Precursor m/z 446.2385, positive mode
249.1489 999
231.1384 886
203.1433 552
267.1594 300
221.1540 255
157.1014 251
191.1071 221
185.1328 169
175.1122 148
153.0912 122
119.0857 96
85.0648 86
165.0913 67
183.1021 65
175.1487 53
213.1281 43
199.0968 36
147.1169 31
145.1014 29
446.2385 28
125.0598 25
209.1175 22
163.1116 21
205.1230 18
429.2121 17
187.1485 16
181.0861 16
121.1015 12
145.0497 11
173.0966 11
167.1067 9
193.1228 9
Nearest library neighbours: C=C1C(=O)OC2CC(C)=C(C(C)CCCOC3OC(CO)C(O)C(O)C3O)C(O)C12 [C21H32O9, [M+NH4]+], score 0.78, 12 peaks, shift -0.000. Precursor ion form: [M+NH4]+. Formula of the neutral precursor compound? C21H32O9. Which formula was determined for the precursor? C21H36NO9+. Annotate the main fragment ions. 267.1594 C15H23O4+, 249.1489 C15H21O3+, 231.1384 C15H19O2+, 221.1540 C14H21O2+, 203.1433 C14H19O+. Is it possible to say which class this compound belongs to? Prenol lipids / Terpene glycosides. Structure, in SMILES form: C=CC1(C)CC(O)C2C(C)C(=O)OC2C1C(C)=COC1OC(CO)C(O)C(O)C1O. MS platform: Orbitrap ID-X. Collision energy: NCE 15.
